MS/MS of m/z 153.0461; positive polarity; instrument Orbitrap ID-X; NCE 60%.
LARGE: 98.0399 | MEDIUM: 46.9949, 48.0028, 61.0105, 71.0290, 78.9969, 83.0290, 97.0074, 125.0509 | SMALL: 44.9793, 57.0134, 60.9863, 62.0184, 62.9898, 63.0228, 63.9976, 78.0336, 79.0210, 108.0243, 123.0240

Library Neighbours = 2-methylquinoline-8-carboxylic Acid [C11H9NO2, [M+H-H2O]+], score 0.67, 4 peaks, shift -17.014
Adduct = [M+H]+
Neutral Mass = 152.0386
Candidate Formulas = C7H5FN2O (+1.5 ppm), C9H9Cl (-3.0 ppm)
Formula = C7H5FN2O
Name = 6-Fluoro-1H-indazol-3(2H)-one
Smiles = O=c1[nH][nH]c2cc(F)ccc12
